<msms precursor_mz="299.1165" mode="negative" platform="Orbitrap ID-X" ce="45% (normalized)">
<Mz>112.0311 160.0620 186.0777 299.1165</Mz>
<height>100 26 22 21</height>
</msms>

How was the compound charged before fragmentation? [M-H]-
Which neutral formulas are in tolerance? C9H22Cl2N6O (+1.9 ppm), C9H18F2N4O5 (-2.5 ppm), C12H25FO3S2 (+2.9 ppm), C13H13FN8 (-3.1 ppm); 17 CHNOPSFCl formulas within 5 ppm
Which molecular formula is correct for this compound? C13H13FN8
Can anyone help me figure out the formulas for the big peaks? 186.0777 C9H8N5-, 112.0311 C4H3FN3-
Identify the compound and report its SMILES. C1CN(c2ncc(F)cn2)CCN1c1ncnc2nc[nH]c12
